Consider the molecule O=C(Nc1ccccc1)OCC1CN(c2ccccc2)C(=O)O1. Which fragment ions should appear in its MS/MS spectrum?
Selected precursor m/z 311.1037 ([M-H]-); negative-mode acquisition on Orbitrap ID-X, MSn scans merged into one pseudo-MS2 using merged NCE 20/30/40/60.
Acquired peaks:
41.003 5
43.019 18
92.051 55
106.066 12
116.051 29
118.066 100
148.077 16
223.124 38
